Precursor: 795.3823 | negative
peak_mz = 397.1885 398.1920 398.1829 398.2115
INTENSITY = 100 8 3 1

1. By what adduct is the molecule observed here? [2M-H]-
2. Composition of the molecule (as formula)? C21H26N4O4
3. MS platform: Bruker timsTOF Pro 2
4. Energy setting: 20 eV
5. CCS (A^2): 273.9
